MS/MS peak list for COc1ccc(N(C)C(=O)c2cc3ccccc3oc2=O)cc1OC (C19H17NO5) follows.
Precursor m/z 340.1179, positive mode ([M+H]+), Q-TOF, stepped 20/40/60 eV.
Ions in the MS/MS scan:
89.039 12 C7H5+
101.039 18 C8H5+
124.076 9 C7H10NO+
145.029 6 C9H5O2+
152.071 21 C8H10NO2+
167.095 18 C9H13NO2+
173.024 100 C10H5O3+
340.119 21 C19H18NO5+
